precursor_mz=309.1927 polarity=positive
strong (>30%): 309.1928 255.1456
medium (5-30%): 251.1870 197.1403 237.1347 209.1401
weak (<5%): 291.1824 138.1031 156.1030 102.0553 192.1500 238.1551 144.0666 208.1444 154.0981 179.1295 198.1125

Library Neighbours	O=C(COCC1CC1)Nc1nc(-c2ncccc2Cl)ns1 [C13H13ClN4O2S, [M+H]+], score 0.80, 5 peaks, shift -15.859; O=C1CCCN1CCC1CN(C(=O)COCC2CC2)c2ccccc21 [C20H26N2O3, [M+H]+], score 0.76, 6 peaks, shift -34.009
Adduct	[M+H]+
Formula	C15H24N4O3
Fragments	291.1824 C15H23N4O2+; 255.1456 C11H19N4O3+; 251.1870 C13H23N4O+; 237.1347 C11H17N4O2+; 209.1401 C10H17N4O+; 197.1403 C9H17N4O+; 156.1030 C8H14NO2+; 138.1031 C7H12N3+
Groups	amide, morpholine
Smiles	CCCc1n[nH]c(C2CN(C(=O)COCC3CC3)CCO2)n1
Instrument	Bruker timsTOF Pro 2
Collision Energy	20 eV
Ccs	171.8
